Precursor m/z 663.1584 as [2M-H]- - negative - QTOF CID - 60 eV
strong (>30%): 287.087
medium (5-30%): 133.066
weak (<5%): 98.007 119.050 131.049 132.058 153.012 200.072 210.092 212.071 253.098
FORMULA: C16H16N2O4S
FRAGMENTS: 133.066 C9H9O-; 98.007 C4H4NS-
SMILES: O=C(O)Cc1csc(CNC(=O)Cc2ccc3c(c2)CCO3)n1
